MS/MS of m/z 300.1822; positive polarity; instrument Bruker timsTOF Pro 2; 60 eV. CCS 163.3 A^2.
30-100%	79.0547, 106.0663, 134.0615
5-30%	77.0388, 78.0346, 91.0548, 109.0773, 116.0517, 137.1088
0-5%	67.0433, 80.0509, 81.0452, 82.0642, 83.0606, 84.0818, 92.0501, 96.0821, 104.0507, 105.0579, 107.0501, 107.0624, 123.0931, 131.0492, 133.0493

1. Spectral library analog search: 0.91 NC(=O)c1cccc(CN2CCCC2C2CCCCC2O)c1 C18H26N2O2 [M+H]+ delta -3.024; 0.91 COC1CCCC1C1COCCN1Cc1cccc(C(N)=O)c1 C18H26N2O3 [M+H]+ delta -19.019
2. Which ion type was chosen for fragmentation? [M+H]+
3. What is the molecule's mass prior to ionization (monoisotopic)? 299.1746
4. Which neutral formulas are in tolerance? C16H21N5O (+1.0 ppm), C12H26FNO6 (+1.7 ppm), C16H29NS2 (+2.6 ppm), C15H26ClN3O (-5.1 ppm), C11H27FN3O3P (-8.3 ppm); 16 CHNOPSFCl formulas within 10 ppm
5. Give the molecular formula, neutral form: C16H21N5O
6. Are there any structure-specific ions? 91.0548 = benzyl/tropylium, 77.0388 = phenyl
7. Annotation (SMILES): NC(=O)c1cccc(CN2CCCCC2Cn2ccnn2)c1
